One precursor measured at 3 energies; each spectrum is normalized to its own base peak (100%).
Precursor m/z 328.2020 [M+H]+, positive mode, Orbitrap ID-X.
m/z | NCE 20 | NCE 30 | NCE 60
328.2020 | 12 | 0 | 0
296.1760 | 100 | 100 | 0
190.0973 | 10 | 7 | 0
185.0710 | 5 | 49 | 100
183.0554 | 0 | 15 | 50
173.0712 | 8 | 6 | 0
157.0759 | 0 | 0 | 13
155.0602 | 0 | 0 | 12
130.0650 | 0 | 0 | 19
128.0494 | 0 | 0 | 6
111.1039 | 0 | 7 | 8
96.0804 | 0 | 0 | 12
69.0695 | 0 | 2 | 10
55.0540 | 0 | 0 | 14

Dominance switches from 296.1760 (C18H22N3O+) to 185.0710 (C11H9N2O+) across the collision energy range.
- What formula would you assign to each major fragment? 296.1760 C18H22N3O+; 185.0710 C11H9N2O+; 183.0554 C11H7N2O+; 157.0759 C10H9N2+; 155.0602 C10H7N2+; 96.0804 C6H10N+; 55.0540 C4H7+
- Which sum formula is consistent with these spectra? C19H25N3O2
- SMILES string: COCc1c(C(=O)N2CC(C)CC(C)C2)cnn1-c1ccccc1
